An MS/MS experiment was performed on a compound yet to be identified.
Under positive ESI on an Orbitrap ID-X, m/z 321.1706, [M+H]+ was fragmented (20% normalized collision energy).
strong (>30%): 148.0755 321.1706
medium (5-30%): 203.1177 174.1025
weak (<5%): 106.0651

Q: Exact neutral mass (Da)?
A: 320.1637
Q: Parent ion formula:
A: C19H21N4O+
Q: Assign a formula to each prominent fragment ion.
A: 203.1177 C12H15N2O+; 174.1025 C10H12N3+; 148.0755 C9H10NO+; 106.0651 C7H8N+
Q: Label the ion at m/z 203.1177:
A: C12H15N2O+
Q: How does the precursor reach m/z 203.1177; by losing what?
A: C7H6N2
Q: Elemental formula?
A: C19H20N4O
Q: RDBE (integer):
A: 12
Q: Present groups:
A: amide; tertiary amine; benzene ring; imidazole
Q: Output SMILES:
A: CC(=O)Nc1ccc(CN2CC(n3cnc4ccccc43)C2)cc1
